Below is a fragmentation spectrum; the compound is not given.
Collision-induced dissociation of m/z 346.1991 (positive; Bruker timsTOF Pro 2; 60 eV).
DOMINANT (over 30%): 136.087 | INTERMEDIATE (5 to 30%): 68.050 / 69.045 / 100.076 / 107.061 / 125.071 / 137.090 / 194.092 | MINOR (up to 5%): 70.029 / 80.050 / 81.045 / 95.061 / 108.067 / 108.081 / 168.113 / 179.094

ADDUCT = [M+H]+
NEUTRAL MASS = 345.1913
PRECURSOR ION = C16H24N7O2+
FRAGMENTS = 136.087 C7H10N3+, 107.061 C6H7N2+, 68.050 C4H6N+
DIAGNOSTIC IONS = 100.076 = methylene-morpholinium
FORMULA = C16H23N7O2
RDBE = 9
GROUPS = urea, morpholine, pyrazole
SMILES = Cc1nc2n(n1)CCCC2NC(=O)N1CCOC(Cn2cccn2)C1
